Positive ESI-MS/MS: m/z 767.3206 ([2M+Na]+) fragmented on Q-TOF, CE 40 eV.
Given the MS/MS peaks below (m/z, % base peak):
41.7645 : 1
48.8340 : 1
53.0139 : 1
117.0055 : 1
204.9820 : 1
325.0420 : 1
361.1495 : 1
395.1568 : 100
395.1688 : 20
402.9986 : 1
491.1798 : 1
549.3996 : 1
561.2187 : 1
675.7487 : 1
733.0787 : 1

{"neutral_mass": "372.1661", "formula": "C18H23F3N2O3", "smiles": "CC(C)C1CC(NC(=O)CNC(=O)c2ccc(C(F)(F)F)cc2)CCO1"}
